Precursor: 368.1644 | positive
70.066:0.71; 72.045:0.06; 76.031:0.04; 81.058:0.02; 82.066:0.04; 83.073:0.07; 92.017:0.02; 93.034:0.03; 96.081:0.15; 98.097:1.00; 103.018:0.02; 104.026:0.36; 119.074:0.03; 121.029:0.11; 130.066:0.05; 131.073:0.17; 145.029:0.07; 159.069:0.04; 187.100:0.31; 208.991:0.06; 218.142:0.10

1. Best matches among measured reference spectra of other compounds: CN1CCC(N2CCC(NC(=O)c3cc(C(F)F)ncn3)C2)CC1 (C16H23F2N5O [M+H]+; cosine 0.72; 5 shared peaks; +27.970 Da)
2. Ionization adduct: [M+H]+
3. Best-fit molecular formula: C17H25N3O4S
4. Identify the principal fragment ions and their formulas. 218.142 C13H18N2O+, 208.991 C9H5O4S+, 187.100 C12H13NO+, 131.073 C9H9N+, 98.097 C6H12N+, 96.081 C6H10N+, 83.073 C5H9N+, 70.066 C4H8N+
5. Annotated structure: CN1CCC(NC(=O)c2ccc(S(=O)(=O)CC(=O)N(C)C)cc2)CC1
6. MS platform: Bruker timsTOF Pro 2
7. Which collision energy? 60 eV
8. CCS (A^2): 196.9
